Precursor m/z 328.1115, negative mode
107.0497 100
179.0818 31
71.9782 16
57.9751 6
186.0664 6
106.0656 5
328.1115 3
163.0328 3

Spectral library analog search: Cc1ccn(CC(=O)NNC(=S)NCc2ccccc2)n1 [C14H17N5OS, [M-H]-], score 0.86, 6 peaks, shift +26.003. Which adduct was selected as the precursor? [M-H]-. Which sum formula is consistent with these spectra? C17H19N3O2S. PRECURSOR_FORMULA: C17H18N3O2S-. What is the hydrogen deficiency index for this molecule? 10. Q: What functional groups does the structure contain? amide, benzene ring. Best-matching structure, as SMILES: Cc1cccc(OCC(=O)NNC(=S)NCc2ccccc2)c1. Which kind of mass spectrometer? Orbitrap ID-X. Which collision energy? NCE 30%.
